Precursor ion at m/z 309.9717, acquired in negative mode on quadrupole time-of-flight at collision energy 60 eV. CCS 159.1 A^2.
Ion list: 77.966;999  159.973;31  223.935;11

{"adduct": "[M-H]-", "formula": "C10H11Cl2NO4S", "smiles": "CC(CC(=O)O)NS(=O)(=O)c1cccc(Cl)c1Cl", "name": "(3R)-3-(2,3-dichlorobenzenesulfonamido)butanoic acid"}
